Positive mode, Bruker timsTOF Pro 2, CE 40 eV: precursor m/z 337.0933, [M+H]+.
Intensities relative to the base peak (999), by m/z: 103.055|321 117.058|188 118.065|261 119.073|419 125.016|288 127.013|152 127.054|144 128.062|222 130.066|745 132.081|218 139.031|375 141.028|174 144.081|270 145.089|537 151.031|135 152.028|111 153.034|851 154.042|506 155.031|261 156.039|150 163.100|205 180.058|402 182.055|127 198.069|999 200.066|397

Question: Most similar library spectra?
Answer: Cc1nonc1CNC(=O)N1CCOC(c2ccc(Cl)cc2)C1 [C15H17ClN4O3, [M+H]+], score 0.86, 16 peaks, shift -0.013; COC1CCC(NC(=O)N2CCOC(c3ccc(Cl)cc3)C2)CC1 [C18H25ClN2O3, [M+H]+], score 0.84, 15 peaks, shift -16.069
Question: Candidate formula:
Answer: C14H16ClF3N2O2
Question: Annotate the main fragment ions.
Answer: 180.058 C10H11ClN+; 154.042 C8H9ClN+; 145.089 C10H11N+; 130.066 C9H8N+; 119.073 C8H9N+
Question: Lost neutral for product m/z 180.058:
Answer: C4H6F3NO2
Question: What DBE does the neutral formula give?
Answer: 6
Question: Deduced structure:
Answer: CC(NC(=O)N1CCOC(c2ccc(Cl)cc2)C1)C(F)(F)F
